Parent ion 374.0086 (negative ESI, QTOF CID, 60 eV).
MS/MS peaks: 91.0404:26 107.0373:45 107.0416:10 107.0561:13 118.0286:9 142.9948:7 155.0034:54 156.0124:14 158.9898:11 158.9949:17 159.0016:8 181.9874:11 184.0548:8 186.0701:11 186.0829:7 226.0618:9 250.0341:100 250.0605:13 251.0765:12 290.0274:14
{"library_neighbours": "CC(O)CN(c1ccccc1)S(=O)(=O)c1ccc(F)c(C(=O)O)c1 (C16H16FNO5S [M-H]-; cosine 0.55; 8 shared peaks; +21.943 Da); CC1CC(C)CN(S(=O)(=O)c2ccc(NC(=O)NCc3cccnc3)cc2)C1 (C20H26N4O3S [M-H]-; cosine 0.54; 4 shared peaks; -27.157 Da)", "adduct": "[M+Cl]-", "candidate_formulas": "C12H10ClF4N3O2 (-1.7 ppm), C15H14FNO3S2 (-2.1 ppm), C13H11FN3O5P (-8.4 ppm); 101 CHNOPSFCl formulas within 10 ppm", "formula": "C15H14FNO3S2", "rdbe": "9", "smiles": "CSCC(=O)Nc1ccc(S(=O)(=O)c2ccc(F)cc2)cc1", "name": "N-[4-(4-fluorobenzenesulfonyl)phenyl]-2-(methylsulfanyl)acetamide"}
